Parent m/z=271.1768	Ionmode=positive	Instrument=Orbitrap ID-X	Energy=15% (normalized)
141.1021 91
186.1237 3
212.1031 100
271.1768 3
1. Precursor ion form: [M+H]+
2. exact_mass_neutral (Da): 270.1692
3. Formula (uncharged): C12H22N4O3
4. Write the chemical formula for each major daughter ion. 212.1031 C9H14N3O3+, 141.1021 C7H13N2O+
5. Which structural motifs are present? amide; lactam; imide; tertiary amine; urea
6. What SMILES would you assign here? CC(C)NC(=O)NC(=O)C(C)N(C)C1CCNC1=O
